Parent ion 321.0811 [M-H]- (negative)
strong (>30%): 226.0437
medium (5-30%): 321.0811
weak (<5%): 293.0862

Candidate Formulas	C17H14N4OS (-1.4 ppm), C11H19ClF4N2S (-3.1 ppm), C9H13ClF2N8O (+4.6 ppm); 32 CHNOPSFCl formulas within 5 ppm
Formula	C17H14N4OS
Neutral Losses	CO (carbon monoxide) to 293.0862
Smiles	Cc1ocnc1CNc1ncnc2sc(-c3ccccc3)cc12
Instrument	Orbitrap ID-X
Collision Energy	20% (normalized)
